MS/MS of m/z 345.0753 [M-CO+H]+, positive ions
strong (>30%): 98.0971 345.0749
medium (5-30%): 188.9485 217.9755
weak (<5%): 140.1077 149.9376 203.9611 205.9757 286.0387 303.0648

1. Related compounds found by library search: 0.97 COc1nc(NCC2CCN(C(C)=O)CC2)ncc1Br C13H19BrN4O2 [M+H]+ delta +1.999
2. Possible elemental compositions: C16H21O4PS2 (+2.8 ppm), C16H18Cl2N2O4 (-3.8 ppm), C20H15Cl2FN2 (+8.9 ppm), C22H13ClN2O2 (-9.7 ppm); 177 CHNOPSFCl formulas within 10 ppm
3. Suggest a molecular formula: C16H18Cl2N2O4
4. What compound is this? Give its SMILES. O=C(O)CC1CCN(C(=O)CNC(=O)c2ccc(Cl)c(Cl)c2)CC1
5. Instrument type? Bruker timsTOF Pro 2
6. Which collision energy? stepped 20/40/60 eV
